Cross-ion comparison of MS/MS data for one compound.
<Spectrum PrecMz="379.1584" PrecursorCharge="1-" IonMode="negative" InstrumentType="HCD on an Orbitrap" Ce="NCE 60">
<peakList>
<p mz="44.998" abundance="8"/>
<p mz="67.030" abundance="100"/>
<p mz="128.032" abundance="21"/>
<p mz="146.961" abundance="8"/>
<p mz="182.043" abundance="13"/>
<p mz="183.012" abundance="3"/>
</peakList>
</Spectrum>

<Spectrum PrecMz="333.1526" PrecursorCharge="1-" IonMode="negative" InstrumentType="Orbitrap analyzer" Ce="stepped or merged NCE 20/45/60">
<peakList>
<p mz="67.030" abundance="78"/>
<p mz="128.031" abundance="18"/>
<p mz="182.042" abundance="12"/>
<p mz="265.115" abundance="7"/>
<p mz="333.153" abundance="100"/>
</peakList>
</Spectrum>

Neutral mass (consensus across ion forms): 334.1602 from 379.1584 as [M+HCOO]-, 334.1599 from 333.1526 as [M-H]-
Neutral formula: C17H20F2N4O
Note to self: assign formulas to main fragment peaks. from the [M-H]- precursor, 182.042 C9H6F2NO-, 128.031 C6H4F2N-, 67.030 C3H3N2-
Putative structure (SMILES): CC(C(=O)Nc1ccc(F)c(F)c1)N1CCCC(n2cccn2)C1
